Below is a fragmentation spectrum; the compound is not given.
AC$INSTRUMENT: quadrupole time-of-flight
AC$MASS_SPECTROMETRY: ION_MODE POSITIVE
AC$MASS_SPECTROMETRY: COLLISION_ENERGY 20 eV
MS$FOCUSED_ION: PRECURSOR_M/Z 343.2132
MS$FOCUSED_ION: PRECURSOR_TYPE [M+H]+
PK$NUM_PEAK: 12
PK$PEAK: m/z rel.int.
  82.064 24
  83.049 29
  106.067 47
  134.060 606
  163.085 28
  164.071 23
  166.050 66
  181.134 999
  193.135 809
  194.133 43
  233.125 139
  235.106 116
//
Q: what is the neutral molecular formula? C19H26N4O2
Give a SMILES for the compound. Cc1nn(C)c(C)c1C1OCCC1CNC(=O)c1cc[nH]c1C1CC1
What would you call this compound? 2-cyclopropyl-N-{[(2S,3R)-2-(1,3,5-trimethyl-1H-pyrazol-4-yl)oxolan-3-yl]methyl}-1H-pyrrole-3-carboxamide
